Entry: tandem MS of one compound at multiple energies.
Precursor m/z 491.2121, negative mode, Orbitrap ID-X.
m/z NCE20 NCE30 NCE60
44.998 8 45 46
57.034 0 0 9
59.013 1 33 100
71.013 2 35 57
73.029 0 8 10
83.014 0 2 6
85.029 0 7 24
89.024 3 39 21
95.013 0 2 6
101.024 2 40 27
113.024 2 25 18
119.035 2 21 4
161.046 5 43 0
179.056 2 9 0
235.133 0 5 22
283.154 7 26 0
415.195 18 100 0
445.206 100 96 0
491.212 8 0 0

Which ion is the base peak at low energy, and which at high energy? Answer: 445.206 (C21H33O10-) and 59.013 (C2H3O2-), respectively.
{"adduct": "[M+HCOO]-", "formula": "C21H34O10", "class": "Organooxygen compounds / Carbohydrates and carbohydrate conjugates", "smiles": "CC(=O)C1CC(C(C)(C)OC2OC(CO)C(O)C(O)C2O)CCC2(CO)OC(=O)CC12", "main_genus": "Atractylodes"}
